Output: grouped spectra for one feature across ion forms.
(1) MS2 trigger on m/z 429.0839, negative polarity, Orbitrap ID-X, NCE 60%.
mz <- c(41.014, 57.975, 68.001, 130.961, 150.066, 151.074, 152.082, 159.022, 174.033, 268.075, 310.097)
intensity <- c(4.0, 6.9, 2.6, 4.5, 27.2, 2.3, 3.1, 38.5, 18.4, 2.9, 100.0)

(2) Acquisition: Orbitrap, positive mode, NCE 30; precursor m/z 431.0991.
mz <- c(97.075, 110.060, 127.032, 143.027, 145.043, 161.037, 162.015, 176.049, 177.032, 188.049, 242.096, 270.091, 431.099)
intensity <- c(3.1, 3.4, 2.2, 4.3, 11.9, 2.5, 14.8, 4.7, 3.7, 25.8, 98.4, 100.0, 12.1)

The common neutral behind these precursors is 430.0912 from 429.0839 as [M-H]-, 430.0918 from 431.0991 as [M+H]+.
FORMULA	C15H22N6O3S3
FRAGMENTS	from the [M-H]- precursor, 57.975 CNS-
SMILES	CCSc1nnc(NC(=O)C2CCN(S(=O)(=O)c3cn(CC)cn3)CC2)s1
NAME	1-[(1-ETHYL-1H-IMIDAZOL-4-YL)SULFONYL]-N-[5-(ETHYLSULFANYL)-1,3,4-THIADIAZOL-2-YL]PIPERIDINE-4-CARBOXAMIDE
